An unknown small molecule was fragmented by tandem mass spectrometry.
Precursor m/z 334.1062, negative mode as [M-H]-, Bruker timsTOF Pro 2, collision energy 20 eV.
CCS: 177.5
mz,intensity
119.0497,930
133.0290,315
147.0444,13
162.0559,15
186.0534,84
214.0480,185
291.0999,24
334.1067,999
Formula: C18H16F3NO2
Smiles: Cc1cc(C(F)(F)F)ccc1CNC(=O)C1COc2ccccc21
Name: N-{[2-methyl-4-(trifluoromethyl)phenyl]methyl}-2,3-dihydro-1-benzofuran-3-carboxamide
